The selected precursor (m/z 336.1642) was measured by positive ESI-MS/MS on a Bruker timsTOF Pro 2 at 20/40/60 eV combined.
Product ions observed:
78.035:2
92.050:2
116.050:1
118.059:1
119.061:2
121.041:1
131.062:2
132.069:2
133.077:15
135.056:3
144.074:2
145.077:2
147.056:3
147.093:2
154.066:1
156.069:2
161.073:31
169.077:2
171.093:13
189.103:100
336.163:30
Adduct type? [M+H]+
What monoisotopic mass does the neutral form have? 335.1558
Formula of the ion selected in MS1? C16H20F2N5O+
Dominant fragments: 189.103 C11H13N2O+; 147.056 C8H7N2O+
Calculated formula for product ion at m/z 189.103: C11H13N2O+
Loss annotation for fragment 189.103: C5H7F2N3
Candidate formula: C16H19F2N5O
Total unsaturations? 9
Which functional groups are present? amide; aniline nitrogen; pyridine; piperidine; pyrazole
Q: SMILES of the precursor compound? C1CCCN(c2ncccc2C(=O)Nc2cnn(CC(F)F)c2)C1
